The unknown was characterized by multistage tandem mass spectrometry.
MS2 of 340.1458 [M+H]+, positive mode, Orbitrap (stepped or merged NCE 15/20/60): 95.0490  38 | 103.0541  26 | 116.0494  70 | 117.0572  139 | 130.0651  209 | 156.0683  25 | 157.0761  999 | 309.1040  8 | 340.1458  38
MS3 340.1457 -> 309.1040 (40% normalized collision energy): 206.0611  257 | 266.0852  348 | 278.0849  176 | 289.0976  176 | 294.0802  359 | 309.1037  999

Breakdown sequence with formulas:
C19H19FN3O2+ -(CH5N)-> C18H14FN2O2+
formula: C19H18FN3O2
smiles: COc1cccc(C(=O)N(C)Cc2ccn(-c3ccccc3)n2)c1F
